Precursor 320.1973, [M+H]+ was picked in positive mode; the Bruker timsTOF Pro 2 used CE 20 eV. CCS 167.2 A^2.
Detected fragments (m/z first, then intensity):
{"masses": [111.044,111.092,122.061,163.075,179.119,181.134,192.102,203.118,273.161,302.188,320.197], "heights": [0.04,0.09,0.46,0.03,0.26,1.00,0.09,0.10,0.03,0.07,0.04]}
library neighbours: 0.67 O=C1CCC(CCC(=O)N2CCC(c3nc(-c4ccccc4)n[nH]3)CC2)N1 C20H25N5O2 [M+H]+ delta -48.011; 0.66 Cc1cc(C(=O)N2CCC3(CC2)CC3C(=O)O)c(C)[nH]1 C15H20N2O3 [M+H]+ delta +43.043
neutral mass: 319.1896
formula: C17H25N3O3
fragments: 181.134 C10H17N2O+, 179.119 C10H15N2O+, 122.061 C7H8NO+
smiles: Cc1nn(C)c(C)c1C1OCCC1CNCc1ccc(CO)o1
